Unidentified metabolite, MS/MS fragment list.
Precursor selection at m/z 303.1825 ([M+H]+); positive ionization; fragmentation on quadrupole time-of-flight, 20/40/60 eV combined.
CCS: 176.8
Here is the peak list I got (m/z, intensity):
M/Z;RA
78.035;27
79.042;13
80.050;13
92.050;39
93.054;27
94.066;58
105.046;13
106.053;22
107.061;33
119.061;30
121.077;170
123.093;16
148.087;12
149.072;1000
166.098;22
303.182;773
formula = C16H22N4O2
smiles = C(=O)(NC1CCC(=O)NC1C1CC1)c1cnccc1N(C)C
name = N-[(2S,3R)-2-cyclopropyl-6-oxopiperidin-3-yl]-4-(dimethylamino)pyridine-3-carboxamide
